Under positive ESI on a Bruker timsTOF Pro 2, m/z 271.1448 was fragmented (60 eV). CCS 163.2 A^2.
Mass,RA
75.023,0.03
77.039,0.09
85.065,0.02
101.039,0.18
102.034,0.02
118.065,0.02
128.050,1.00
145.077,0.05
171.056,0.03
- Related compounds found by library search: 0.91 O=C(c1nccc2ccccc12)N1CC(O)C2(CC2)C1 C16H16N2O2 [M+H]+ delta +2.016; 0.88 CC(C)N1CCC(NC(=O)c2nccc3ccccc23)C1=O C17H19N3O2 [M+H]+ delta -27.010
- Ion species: [M+H]+
- MolecularFormula: C16H18N2O2
- Which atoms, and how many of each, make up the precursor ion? C16H19N2O2+
- Substructures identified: amide; methoxy; benzene ring; pyridine
- Which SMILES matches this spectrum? COC1(CC(=O)Nc2cc3ccccc3cn2)CCC1
